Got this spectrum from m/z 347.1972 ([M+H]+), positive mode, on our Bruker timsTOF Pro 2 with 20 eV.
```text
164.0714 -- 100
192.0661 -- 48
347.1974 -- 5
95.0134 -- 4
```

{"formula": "C19H26N2O4", "precursor_ion": "C19H27N2O4+", "smiles": "CCOC1CC(NC(=O)C2CCCN2C(=O)c2ccco2)C12CCC2"}
